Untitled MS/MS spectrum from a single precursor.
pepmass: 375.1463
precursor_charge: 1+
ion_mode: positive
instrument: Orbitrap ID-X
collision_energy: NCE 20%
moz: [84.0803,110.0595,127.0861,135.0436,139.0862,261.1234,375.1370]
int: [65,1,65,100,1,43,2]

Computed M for [M+H]+: 375.1463 - 1.0073 = 374.1390
Accurate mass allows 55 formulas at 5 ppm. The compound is C18H19FN4O4 (0.0 ppm, 11 rings plus double bonds).
The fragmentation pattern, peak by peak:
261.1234 C14H17N2O3+, loss of C4H3FN2O
135.0436 C8H7O2+, loss of C10H13FN4O2; methylenedioxybenzyl or methoxybenzoyl
127.0861 C6H11N2O+, loss of C12H9FN2O3
84.0803 C5H10N+, loss of C13H10FN3O4; tetrahydropyridinium (piperidine type)
Bond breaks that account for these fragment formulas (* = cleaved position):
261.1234 *C1CCCN(C(=O)NCc2ccc3c(c2)OCO3)C1
135.0436 *Cc1ccc2c(c1)OCO2
127.0861 *NC(=O)N1CCCC(*)C1
84.0803 *C1CCCN(*)C1
Result: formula C18H19FN4O4, SMILES O=C(NCc1ccc2c(c1)OCO2)N1CCCC(Oc2ncc(F)cn2)C1
